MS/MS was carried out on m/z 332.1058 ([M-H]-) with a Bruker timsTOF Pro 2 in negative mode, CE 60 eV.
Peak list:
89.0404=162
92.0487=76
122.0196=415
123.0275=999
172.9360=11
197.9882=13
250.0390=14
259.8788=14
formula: C16H19N3O3S
smiles: Cc1nn(C)c(C)c1CN1C(=O)CC(C(=O)O)C1c1cccs1
